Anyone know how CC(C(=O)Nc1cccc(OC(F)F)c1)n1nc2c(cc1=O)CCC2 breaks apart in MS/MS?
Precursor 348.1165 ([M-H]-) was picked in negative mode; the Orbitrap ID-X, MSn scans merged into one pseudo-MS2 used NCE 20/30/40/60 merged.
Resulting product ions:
  41.9982[17] CNO-
  67.0188[27]
  105.0346[9] C7H5O-
  107.0503[16] C7H7O-
  110.0607[15] C6H8NO-
  120.0453[45] C7H6NO-
  121.0531[21] C7H7NO-
  135.0325[30] C7H5NO2-
  135.0563[100] C7H7N2O-
  136.0402[13] C7H6NO2-
  163.0869[80] C9H11N2O-
  348.1155[42] C17H16F2N3O3-
